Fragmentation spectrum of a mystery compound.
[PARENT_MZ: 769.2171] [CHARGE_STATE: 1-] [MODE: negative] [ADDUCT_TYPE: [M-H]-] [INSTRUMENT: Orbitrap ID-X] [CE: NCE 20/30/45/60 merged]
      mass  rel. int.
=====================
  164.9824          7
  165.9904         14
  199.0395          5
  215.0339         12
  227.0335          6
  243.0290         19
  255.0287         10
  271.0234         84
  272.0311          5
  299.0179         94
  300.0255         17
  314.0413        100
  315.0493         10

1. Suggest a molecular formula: C34H42O20
2. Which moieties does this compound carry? phenol, alcohol, methoxy, glycoside, benzene ring
3. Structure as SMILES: COc1c(O)cc2oc(-c3ccc(O)cc3)c(OC3OC(COC4OC(C)C(O)C(O)C4O)C(O)C(O)C3OC3OC(C)C(O)C(O)C3O)c(=O)c2c1O
